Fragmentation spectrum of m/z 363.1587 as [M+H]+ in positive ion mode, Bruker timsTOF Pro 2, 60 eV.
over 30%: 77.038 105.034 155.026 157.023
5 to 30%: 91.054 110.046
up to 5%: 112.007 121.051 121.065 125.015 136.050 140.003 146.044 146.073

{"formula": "C18H23ClN4O2", "fragments": "155.026 C8H8ClO+; 105.034 C7H5O+; 91.054 C7H7+; 77.038 C6H5+", "diagnostic_ions": "91.054 = benzyl/tropylium, 77.038 = phenyl", "smiles": "CCOc1ccnc(N2CCN(Cc3ccc(OC)c(Cl)c3)CC2)n1"}
